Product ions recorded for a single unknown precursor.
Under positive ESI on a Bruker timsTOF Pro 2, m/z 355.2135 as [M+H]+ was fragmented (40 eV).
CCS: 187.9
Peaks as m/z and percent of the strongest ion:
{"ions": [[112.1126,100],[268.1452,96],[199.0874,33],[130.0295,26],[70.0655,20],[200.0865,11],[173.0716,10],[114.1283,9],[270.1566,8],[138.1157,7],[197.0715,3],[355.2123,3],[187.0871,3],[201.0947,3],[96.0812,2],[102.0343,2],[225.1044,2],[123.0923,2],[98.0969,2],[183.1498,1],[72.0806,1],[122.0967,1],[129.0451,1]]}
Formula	C20H26N4O2
Smiles	CC(C)N1CCCC(N2CCN(C(=O)c3ccccc3C#N)CC2)C1=O
Name	2-{4-[2-oxo-1-(propan-2-yl)piperidin-3-yl]piperazine-1-carbonyl}benzonitrile
